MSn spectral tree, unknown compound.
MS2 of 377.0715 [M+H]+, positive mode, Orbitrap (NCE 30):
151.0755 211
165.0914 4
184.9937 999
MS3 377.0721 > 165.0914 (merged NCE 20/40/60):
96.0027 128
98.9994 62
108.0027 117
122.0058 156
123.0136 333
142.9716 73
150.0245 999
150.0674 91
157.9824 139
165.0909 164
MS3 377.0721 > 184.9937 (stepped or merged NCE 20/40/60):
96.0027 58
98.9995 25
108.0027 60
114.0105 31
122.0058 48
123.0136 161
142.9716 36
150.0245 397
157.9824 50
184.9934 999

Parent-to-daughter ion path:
C18H18ClN2O3S+ -(C8H5ClN2OS)-> C10H13O2+
C18H18ClN2O3S+ -(C11H12O3)-> C7H6ClN2S+
{"formula": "C18H17ClN2O3S", "smiles": "COc1ccc(CCC(=O)Nc2nc3ccc(Cl)cc3s2)cc1OC"}
